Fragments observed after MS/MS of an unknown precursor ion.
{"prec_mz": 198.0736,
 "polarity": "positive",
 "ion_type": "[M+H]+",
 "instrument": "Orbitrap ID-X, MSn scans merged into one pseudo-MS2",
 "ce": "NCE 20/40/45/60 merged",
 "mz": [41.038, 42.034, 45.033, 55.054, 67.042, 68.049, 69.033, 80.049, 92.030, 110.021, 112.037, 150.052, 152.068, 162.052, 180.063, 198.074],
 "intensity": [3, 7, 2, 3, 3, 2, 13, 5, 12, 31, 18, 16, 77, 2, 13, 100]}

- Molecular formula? C7H10F3NO2
- Enter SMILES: O=C(O)C1CCN(CC(F)(F)F)C1
